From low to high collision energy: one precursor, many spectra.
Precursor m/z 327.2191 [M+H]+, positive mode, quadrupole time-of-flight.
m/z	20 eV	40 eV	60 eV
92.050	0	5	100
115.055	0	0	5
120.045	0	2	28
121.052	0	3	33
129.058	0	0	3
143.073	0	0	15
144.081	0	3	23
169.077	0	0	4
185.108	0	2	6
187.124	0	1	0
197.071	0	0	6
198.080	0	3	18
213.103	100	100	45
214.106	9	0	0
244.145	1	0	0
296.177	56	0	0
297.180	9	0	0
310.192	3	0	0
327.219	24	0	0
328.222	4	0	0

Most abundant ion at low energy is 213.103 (C13H13N2O+); at high energy it is 92.050 (C6H6N+).
Main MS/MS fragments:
296.177 C18H22N3O+, 213.103 C13H13N2O+, 198.080 C12H10N2O+, 120.045 C7H6NO+, 92.050 C6H6N+
Neutral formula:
C19H26N4O
Proposed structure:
Cc1cc(C(=O)N(C)C(CN)C2CC2)c(C)n1Cc1ccncc1
